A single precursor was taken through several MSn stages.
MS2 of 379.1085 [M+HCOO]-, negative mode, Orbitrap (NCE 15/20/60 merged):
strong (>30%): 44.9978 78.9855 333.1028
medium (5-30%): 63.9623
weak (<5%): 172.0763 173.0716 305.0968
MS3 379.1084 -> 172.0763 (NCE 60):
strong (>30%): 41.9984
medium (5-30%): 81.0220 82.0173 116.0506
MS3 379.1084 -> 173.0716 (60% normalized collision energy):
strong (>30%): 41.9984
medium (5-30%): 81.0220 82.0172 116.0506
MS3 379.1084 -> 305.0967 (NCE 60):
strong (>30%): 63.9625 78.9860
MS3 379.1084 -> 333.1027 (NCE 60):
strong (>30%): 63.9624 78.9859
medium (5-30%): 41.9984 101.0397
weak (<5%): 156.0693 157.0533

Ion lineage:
C16H19N4O5S- -(CH2O2)-> C15H17N4O3S-
{"formula": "C15H18N4O3S", "smiles": "CS(=O)(=O)C1CCN(C(=O)Cn2cc(-c3ccccc3)nn2)C1"}
